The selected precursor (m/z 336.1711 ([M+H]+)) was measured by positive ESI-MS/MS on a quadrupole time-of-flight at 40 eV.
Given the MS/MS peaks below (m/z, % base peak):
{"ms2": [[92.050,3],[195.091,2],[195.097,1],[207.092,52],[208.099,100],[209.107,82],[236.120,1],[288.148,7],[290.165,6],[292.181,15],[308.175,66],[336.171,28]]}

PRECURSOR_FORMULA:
C20H22N3O2+
Which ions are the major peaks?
308.175 C19H22N3O+, 292.181 C19H22N3+, 290.165 C19H20N3+, 288.148 C19H18N3+, 209.107 C14H13N2+, 208.099 C14H12N2+, 207.092 C14H11N2+
The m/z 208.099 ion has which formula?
C14H12N2+
Neutral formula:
C20H21N3O2
Index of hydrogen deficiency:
12
Putative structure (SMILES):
O=C(O)C1CCCCN1Cc1ccc(-n2cnc3ccccc32)cc1
